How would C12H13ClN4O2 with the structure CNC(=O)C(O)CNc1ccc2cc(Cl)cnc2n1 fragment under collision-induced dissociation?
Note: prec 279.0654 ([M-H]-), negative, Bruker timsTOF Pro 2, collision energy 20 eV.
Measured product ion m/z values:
Strong (over 30%): 279.066	192.034
Medium (5 to 30%): 261.055	248.023	220.029	178.018
Weak (up to 5%): 156.056
CCS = 160.6
